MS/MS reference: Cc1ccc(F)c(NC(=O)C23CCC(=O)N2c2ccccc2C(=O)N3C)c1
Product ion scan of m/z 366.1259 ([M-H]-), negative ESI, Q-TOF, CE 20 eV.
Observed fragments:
124.0570|60 132.0454|24 158.0612|25 198.0432|25 213.0665|302 215.0822|20 318.1252|47 338.1309|489 366.1259|1000
Collision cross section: 183.7
